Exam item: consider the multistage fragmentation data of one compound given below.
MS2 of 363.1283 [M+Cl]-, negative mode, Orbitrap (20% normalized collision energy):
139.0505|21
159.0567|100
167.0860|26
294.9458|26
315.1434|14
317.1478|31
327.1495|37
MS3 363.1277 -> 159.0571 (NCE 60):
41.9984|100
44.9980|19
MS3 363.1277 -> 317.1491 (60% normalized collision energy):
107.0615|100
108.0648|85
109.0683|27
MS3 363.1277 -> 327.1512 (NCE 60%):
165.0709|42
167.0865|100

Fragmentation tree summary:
C19H21ClFN2O2- -(C13H13Cl)-> C6H8FN2O2-
C19H21ClFN2O2- -(ClH)-> C19H20FN2O2-
1. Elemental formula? C19H21FN2O2
2. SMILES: CC(NC(=O)C(c1ccccc1)c1ccccc1)C(=O)NCCF
